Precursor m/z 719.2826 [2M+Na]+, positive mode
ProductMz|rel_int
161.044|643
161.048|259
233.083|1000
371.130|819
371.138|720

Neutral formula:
C16H21ClN6O
Functional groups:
aniline nitrogen; urea; benzene ring; pyrrolidine; aryl chloride
Output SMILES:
N(Cc1nc(C)n[nH]1)C(=O)NCC1CCN(c2ccccc2Cl)C1
Instrument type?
Bruker timsTOF Pro 2
Which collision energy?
60 eV
Collision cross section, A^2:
253.5
